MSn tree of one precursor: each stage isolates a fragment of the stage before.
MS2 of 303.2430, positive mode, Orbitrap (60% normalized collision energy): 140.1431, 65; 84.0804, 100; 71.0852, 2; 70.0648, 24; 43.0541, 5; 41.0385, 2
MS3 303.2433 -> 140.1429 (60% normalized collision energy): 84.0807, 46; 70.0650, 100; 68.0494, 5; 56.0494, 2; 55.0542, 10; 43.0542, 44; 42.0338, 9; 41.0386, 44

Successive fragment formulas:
C19H31N2O+ -(C10H13NO)-> C9H18N+
ADDUCT	[M+H]+
FORMULA	C19H30N2O
SMILES	Cc1cc(C)c(NC(=O)C2CCCN2CCC(C)C)c(C)c1
NAME	1-isopentyl-N-mesityl-2-pyrrolidinecarboxamide
